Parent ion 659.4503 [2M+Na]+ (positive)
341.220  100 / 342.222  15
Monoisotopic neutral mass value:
318.2307
What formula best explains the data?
C19H30N2O2
Assign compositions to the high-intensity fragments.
341.220 C19H30N2NaO2+
Instrument:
Bruker timsTOF Pro 2
Energy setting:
60 eV
CCS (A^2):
262.9
